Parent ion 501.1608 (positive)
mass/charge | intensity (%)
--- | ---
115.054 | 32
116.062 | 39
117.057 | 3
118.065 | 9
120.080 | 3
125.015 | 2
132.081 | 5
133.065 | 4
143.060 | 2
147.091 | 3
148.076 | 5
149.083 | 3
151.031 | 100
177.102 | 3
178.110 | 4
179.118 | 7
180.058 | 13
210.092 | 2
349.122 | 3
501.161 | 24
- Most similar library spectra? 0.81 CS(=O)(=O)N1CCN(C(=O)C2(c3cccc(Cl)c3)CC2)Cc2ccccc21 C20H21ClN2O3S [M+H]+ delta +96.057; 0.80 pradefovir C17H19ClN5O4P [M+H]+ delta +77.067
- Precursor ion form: [M+H]+
- Possible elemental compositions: C26H29ClN2O4S (-0.3 ppm), C17H30F5N2O5PS (+0.4 ppm), C24H28ClF3N2O2S (+4.6 ppm), C17H27F6N2O6P (+4.9 ppm); 221 CHNOPSFCl formulas within 5 ppm
- Which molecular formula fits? C26H29ClN2O4S
- Precursor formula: C26H30ClN2O4S+
- Class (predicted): Sulfanilides
- What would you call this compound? kn-93
- Compound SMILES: COc1ccc(S(=O)(=O)N(CCO)c2ccccc2CN(C)CC=Cc2ccc(Cl)cc2)cc1
- Which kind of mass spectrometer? Orbitrap ID-X
- Which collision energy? NCE 20/30/60 merged
